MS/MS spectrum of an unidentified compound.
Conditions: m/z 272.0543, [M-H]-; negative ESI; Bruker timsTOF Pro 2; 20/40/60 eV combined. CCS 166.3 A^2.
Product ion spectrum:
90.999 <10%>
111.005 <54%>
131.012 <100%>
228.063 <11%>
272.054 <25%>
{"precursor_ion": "C12H9F3NO3-", "fragments": "228.063 C11H9F3NO-, 131.012 C6H2F3-, 111.005 C6HF2-, 90.999 C6F-", "formula": "C12H10F3NO3", "groups": "carboxylic acid, amide, benzene ring, pyrrolidine, aryl fluoride", "smiles": "O=C(O)C1CCN(C(=O)c2ccc(F)c(F)c2F)C1"}
